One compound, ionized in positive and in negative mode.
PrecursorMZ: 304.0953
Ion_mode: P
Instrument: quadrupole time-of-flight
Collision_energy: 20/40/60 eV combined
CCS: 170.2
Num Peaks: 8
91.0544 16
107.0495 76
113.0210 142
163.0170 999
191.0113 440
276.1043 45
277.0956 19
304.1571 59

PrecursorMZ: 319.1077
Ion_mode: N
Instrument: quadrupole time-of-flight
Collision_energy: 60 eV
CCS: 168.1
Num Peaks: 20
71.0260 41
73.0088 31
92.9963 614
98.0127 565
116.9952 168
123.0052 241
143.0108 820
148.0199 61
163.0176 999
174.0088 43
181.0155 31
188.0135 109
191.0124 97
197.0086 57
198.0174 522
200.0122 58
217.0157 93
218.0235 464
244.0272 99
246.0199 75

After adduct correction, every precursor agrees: 320.1146 from 304.0953 as [M+H-NH3]+, 320.1150 from 319.1077 as [M-H]-.
- MolecularFormula: C14H16F4N2O2
- Assigned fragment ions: from the [M+H-NH3]+ precursor, 191.0113 C8H3F4O+; 163.0170 C7H3F4+
- SMILES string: CC(C)(C)C(NC(=O)c1ccc(F)c(C(F)(F)F)c1)C(N)=O
- Compound: 2-{[4-fluoro-3-(trifluoromethyl)phenyl]formamido}-3,3-dimethylbutanamide
